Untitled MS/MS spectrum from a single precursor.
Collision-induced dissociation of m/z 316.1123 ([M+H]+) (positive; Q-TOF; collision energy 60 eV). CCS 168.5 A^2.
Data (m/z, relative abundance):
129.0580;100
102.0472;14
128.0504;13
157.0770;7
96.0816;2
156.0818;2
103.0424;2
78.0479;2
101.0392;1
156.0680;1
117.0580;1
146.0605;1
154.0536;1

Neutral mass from [M+H]+: 316.1123 - 1.0073 = 315.1050 Da.
Mass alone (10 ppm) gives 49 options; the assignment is C16H17N3O2S, error +2.8 ppm, RDBE 10.
Top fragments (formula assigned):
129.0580 C9H7N+, loss of C7H11N2O2S
128.0504 C9H6N+, loss of C7H12N2O2S
The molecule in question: N-(1-cyanocyclopentyl)-N-methylquinoline-5-sulfonamide (C16H17N3O2S), SMILES CN(C1(C#N)CCCC1)S(=O)(=O)c1cccc2ncccc12.
